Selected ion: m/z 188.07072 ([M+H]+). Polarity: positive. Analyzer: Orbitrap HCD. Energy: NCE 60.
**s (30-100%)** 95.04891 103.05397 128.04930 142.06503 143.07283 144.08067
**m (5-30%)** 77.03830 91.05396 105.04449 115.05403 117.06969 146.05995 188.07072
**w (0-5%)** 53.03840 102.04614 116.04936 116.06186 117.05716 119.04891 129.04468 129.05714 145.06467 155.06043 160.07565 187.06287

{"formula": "C11H9NO2", "groups": "carboxylic acid; benzene ring; pyridine", "smiles": "Cc1ccc2cc(C(=O)O)ccc2n1"}
